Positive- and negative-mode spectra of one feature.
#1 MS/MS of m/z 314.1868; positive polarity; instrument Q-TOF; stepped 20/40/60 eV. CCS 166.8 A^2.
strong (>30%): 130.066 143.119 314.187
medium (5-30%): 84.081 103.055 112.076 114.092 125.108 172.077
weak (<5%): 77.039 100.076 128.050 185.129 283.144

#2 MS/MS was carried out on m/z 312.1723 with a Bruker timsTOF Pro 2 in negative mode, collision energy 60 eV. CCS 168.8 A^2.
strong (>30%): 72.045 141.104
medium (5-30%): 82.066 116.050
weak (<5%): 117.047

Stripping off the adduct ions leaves 313.1795 from 314.1868 as [M+H]+; 313.1796 from 312.1723 as [M-H]-.
Question: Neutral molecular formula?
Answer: C18H23N3O2
Question: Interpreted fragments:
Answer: from the [M-H]- precursor, 141.104 C7H13N2O-, 116.050 C8H6N-, 82.066 C5H8N-, 72.045 C3H6NO-
Question: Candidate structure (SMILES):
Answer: CNC(=O)C1CCCN(C(=O)CCc2c[nH]c3ccccc23)C1
